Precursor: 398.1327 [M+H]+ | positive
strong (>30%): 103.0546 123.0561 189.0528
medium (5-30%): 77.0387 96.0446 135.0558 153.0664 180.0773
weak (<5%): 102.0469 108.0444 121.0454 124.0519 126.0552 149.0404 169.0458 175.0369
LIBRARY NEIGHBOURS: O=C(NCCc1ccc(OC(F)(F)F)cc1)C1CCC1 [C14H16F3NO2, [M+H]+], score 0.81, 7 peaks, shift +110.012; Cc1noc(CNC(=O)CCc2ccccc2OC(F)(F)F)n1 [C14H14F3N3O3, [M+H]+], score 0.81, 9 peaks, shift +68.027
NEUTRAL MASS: 397.1249
CANDIDATE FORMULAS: C18H18F3N3O4 (+1.2 ppm), C25H20NO2P (+5.7 ppm), C20H25ClFNO2S (-6.1 ppm); 146 CHNOPSFCl formulas within 10 ppm
FORMULA: C18H18F3N3O4
FRAGMENTS: 189.0528 C9H8F3O+, 180.0773 C8H10N3O2+, 153.0664 C7H9N2O2+, 103.0546 C8H7+, 77.0387 C6H5+
DIAGNOSTIC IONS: 77.0387 = phenyl
SMILES: CC(NC(=O)Cn1cnc2c(c1=O)COCC2)c1ccc(OC(F)(F)F)cc1
INSTRUMENT: Bruker timsTOF Pro 2
COLLISION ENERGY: 60 eV
CCS: 193.1
